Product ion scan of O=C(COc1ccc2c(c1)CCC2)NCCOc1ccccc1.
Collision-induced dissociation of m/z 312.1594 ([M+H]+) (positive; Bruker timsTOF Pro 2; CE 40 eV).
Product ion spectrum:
MAJOR: 85.0523 [C4H7NO+], 117.0702 [C9H9+], 147.0808 [C10H11O+] | MODERATE: 91.0543 [C7H7+], 115.0546 [C9H7+], 119.0857 [C9H11+], 133.0653 [C9H9O+], 134.0722 [C9H10O+], 172.1125 [C12H14N+], 173.0844 [C11H11NO+], 218.1177 [C13H16NO2+] | MINOR: 144.0807 [C10H10N+]
